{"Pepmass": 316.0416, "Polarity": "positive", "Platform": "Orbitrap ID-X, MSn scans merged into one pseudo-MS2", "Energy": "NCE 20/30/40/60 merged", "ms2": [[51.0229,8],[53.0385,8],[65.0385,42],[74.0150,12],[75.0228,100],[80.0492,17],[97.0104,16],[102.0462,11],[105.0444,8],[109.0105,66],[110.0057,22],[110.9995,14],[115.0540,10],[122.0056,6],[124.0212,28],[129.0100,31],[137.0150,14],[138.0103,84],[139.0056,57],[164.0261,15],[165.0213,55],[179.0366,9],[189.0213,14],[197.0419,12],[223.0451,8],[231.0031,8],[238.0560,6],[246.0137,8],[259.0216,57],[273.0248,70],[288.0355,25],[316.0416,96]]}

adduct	[M+H]+
neutral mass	315.0345
candidate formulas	C14H10ClN5S (-0.7 ppm), C12H6FN7OS (+1.5 ppm), C7H13ClF3NO7 (+3.4 ppm); 38 CHNOPSFCl formulas within 5 ppm
formula	C14H10ClN5S
fragments	164.0261 C9H7ClN+; 124.0212 C6H6NS+; 110.9995 C6H4Cl+; 109.0105 C6H5S+; 75.0228 C6H3+
smiles	Clc1ccc(C2C=C(c3cccs3)Nc3nnnn32)cc1
